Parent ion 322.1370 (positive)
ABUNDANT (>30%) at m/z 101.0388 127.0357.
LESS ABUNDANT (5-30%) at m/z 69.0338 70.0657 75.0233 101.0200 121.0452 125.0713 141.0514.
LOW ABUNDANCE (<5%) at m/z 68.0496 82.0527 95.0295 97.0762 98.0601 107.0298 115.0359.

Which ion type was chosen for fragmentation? [M+H]+. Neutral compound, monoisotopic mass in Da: 321.1289. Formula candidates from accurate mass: C16H17F2N3O2 (+2.6 ppm), C8H22ClF2N7S (-5.2 ppm), C11H18ClF2N7 (+5.3 ppm), C10H20ClN7O3 (-5.9 ppm); 42 CHNOPSFCl formulas within 10 ppm. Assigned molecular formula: C16H17F2N3O2. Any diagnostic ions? 70.0657 = pyrrolinium (proline/pyrrolidine immonium). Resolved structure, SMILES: Cc1noc(C2CCN(C(=O)CCc3ccc(F)cc3F)C2)n1. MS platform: Bruker timsTOF Pro 2. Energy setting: 60 eV. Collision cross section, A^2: 171.0.
